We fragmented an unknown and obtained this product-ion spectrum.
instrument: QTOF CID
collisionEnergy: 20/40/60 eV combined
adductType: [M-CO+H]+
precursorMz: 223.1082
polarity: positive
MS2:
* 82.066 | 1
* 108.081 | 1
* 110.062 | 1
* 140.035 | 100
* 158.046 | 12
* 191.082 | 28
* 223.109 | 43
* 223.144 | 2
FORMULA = C12H14N2O4
SMILES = Cc1cc(CC(=O)NC2CC3(C(=O)O)CC23)no1
NAME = rac-(1R,3S,4S)-3-[2-(5-methyl-1,2-oxazol-3-yl)acetamido]bicyclo[2.1.0]pentane-1-carboxylic acid
